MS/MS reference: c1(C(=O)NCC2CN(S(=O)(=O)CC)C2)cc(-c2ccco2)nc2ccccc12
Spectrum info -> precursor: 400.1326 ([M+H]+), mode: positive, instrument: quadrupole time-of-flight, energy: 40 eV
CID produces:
122.028; 21
166.066; 34
194.061; 312
195.068; 196
222.060; 496
223.059; 59
223.092; 23
224.106; 36
236.107; 26
239.083; 34
251.082; 227
251.119; 93
279.113; 999
400.134; 279
CCS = 189.6
